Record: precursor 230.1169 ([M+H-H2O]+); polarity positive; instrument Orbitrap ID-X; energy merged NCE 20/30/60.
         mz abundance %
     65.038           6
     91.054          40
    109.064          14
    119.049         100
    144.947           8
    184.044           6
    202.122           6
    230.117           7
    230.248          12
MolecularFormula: C14H17NO3. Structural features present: carboxylic acid, amide, benzene ring, piperidine. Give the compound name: 1-(4-methylbenzoyl)piperidine-3-carboxylic acid. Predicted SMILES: Cc1ccc(C(=O)N2CCCC(C(=O)O)C2)cc1.
